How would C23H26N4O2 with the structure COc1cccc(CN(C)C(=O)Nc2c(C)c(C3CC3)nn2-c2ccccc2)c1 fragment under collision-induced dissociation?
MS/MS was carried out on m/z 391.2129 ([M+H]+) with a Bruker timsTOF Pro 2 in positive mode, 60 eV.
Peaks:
high, 30-100%: 121.0655,240.1133,118.0660,91.0549,77.0388,130.0659,212.0822,145.0768 | mid, 5-30%: 158.0482,182.0837,199.0760,131.0730,198.0672,170.0838,92.0521,171.0867
